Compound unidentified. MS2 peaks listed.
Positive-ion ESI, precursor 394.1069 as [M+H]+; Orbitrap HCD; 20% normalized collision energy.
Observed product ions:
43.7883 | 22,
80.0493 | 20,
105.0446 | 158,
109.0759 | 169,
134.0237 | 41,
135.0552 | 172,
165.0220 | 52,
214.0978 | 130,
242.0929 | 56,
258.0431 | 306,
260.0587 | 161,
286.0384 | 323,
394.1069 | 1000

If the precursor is [M+H]+, then M = 394.1069 - 1.0073 = 393.0996 Da.
formula_candidates=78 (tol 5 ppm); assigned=C20H16ClN5O2; error=+0.9 ppm; rdbe=15
With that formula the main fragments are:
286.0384 C14H9ClN3O2+, loss of C6H8N2
260.0587 C13H11ClN3O+, loss of C7H6N2O
258.0431 C13H9ClN3O+, loss of C7H8N2O
214.0978 C12H12N3O+, loss of C8H5ClN2O
165.0220 C8H6ClN2+, loss of C12H11N3O2
135.0552 C7H7N2O+, loss of C13H10ClN3O
109.0759 C6H9N2+, loss of C14H8ClN3O2
105.0446 C6H5N2+, loss of C14H12ClN3O2
Proposed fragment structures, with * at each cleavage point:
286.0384 *C(=O)c1cccn1Cc1noc(-c2ccc(Cl)cc2)n1
260.0587 *c1cccn1Cc1noc(-c2ccc(Cl)cc2)n1
258.0431 *c1cccn1Cc1noc(-c2ccc(Cl)cc2)n1
214.0978 *Cn1cccc1C(=O)NCc1cccnc1
Which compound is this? 1-{[5-(4-CHLOROPHENYL)-1,2,4-OXADIAZOL-3-YL]METHYL}-N-[(PYRIDIN-3-YL)METHYL]-1H-PYRROLE-2-CARBOXAMIDE, C20H16ClN5O2, SMILES N(Cc1cccnc1)C(=O)c1cccn1Cc1noc(-c2ccc(Cl)cc2)n1.
